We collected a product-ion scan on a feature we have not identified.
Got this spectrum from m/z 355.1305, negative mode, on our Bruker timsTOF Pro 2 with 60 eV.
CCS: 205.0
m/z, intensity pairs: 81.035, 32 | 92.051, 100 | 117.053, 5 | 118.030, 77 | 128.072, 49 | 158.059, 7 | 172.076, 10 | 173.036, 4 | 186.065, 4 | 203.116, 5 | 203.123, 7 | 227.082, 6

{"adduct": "[M-H]-", "formula": "C19H20N2O5", "groups": "carboxylic acid; amide; benzene ring; piperidine; furan", "smiles": "Cc1ccc(C(=O)Nc2ccc(C(=O)N3CCC(C(=O)O)CC3)cc2)o1", "name": "1-[4-(5-methylfuran-2-amido)benzoyl]piperidine-4-carboxylic acid"}
